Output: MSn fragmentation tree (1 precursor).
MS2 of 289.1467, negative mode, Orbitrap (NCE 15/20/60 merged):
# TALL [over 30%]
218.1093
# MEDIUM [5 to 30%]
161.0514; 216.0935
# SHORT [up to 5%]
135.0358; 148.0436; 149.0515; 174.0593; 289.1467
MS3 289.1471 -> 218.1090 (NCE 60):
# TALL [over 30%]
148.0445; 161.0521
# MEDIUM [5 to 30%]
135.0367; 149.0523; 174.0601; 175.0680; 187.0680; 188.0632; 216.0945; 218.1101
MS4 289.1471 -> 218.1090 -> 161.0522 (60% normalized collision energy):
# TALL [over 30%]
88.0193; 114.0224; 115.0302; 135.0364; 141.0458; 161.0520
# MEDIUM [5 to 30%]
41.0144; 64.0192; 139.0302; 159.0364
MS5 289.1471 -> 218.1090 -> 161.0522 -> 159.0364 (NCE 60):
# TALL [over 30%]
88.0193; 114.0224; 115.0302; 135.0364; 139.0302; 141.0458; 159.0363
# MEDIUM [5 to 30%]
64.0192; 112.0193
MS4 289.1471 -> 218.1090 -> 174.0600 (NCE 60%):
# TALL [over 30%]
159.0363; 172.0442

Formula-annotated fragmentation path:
C15H18FN4O- -(C3H5NO)-> C12H13FN3- -(C3H7N)-> C9H6FN2- -(H2)-> C9H4FN2-
C15H18FN4O- -(C3H5NO)-> C12H13FN3- -(C2H6N)-> C10H7FN2-
- How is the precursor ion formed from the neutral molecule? [M-H]-
- MolecularFormula: C15H19FN4O
- What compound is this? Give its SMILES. CCNC(=O)N1CCC(c2nc3c(F)cccc3[nH]2)CC1
